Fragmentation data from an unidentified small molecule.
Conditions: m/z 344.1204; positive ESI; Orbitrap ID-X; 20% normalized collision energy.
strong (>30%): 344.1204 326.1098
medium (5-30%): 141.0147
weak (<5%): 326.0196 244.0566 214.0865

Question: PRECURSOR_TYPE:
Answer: [M+H]+
Question: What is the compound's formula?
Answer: C18H15F2N3O2
Question: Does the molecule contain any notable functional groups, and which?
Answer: amide, benzene ring, pyrazole, aryl fluoride
Question: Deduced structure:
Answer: C(=O)(Nc1c(C)n(C)n(-c2ccccc2)c1=O)c1cc(F)cc(F)c1
